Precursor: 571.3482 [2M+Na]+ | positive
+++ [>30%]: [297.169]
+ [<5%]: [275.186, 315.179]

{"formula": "C15H22N4O", "fragments": "297.169 C15H22N4NaO+", "instrument": "Bruker timsTOF Pro 2", "collision_energy": "stepped 20/40/60 eV", "ccs": "236.6"}
